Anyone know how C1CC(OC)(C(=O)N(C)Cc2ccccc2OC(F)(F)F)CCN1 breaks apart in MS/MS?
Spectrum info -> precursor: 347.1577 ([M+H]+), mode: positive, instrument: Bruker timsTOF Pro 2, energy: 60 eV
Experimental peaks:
mz = 80.0505; RelativeIntensity = 3 | mz = 82.0661; RelativeIntensity = 4; annotation = C5H8N+ | mz = 83.0302; RelativeIntensity = 10 | mz = 83.0499; RelativeIntensity = 3; annotation = C5H7O+ | mz = 85.0656; RelativeIntensity = 16; annotation = C5H9O+ | mz = 109.0459; RelativeIntensity = 100 | mz = 110.0610; RelativeIntensity = 7 | mz = 175.0376; RelativeIntensity = 16; annotation = C8H6F3O+
CCS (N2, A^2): 170.1
